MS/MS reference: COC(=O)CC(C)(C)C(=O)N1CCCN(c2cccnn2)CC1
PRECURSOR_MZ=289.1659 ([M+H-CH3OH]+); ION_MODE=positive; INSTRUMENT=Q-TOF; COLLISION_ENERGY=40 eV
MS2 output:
82.0669/64 134.0720/30 136.0849/57 150.1057/36 162.1036/100
